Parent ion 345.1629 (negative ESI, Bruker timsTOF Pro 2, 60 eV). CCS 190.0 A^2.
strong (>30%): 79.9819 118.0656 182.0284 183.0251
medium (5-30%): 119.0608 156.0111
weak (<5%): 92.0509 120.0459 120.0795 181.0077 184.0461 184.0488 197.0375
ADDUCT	[M-H]-
NEUTRAL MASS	346.1715
CANDIDATE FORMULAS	C16H28Cl2N4 (+3.1 ppm), C19H26N2O2S (-3.8 ppm), C14H24ClFN6O (+5.1 ppm), C19H26ClF3 (+7.7 ppm), C12H28FN2O6P (+9.5 ppm); 56 CHNOPSFCl formulas within 10 ppm
FORMULA	C19H26N2O2S
PRECURSOR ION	C19H25N2O2S-
FRAGMENTS	182.0284 C8H8NO2S-, 118.0656 C8H8N-, 79.9819 H2NO2S-
GROUPS	secondary amine; sulfonamide; benzene ring
SMILES	CC(NCc1ccc(C(C)(C)C)cc1)c1cccc(S(N)(=O)=O)c1
